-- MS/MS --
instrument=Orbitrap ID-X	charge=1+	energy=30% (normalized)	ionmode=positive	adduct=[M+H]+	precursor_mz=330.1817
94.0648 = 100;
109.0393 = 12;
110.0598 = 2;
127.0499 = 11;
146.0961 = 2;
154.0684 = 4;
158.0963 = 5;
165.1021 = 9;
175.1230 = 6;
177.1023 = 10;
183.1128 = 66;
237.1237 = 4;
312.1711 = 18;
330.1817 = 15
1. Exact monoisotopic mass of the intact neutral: 329.1739
2. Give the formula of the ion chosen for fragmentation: C18H24N3O3+
3. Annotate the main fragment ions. 312.1711 C18H22N3O2+, 183.1128 C9H15N2O2+, 177.1023 C10H13N2O+, 175.1230 C11H15N2+, 165.1021 C9H13N2O+, 158.0963 C11H12N+, 109.0393 C5H5N2O+, 94.0648 C6H8N+
4. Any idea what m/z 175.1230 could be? C11H15N2+
5. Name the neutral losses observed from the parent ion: H2O (water) to 312.1711
6. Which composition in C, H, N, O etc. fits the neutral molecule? C18H23N3O3
7. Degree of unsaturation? 9
8. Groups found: amide, alcohol, pyridine, piperidine
9. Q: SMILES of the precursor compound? O=C(Cc1c(C)noc1C)N1CCC(O)(Cc2ccncc2)CC1
